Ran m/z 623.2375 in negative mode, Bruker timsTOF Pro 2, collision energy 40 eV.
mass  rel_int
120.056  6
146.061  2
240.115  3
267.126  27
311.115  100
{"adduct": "[2M-H]-", "neutral_mass": "312.1222", "formula": "C16H16N4O3", "precursor_ion": "C32H31N8O6-", "groups": "carboxylic acid; amide; benzene ring; piperazine", "smiles": "O=C(O)c1cccc(C(=O)N2CCN(c3cnccn3)CC2)c1", "name": "3-[4-(pyrazin-2-yl)piperazine-1-carbonyl]benzoic acid"}
